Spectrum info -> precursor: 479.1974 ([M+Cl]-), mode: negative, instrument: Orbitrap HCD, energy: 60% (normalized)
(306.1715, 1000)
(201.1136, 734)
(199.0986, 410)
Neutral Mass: 444.2274
Formula: C25H28N6O2
Class: Piperidines
Smiles: Cc1noc(C)c1CC(=O)N1CCCC2(C1)Nc1cccnc1N=C2NCc1ccccc1
